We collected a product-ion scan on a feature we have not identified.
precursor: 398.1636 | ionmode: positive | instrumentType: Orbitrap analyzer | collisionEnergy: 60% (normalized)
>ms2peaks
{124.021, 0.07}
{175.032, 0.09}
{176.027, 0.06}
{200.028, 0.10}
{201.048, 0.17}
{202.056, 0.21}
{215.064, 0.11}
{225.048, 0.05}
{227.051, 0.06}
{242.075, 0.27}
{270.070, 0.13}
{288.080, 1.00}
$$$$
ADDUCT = [M+H]+
FORMULA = C20H23N5O2S
SMILES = CC(=O)N1CCN(C(=O)c2cc(C(C)C)n(-c3nc4ccccc4s3)n2)CC1
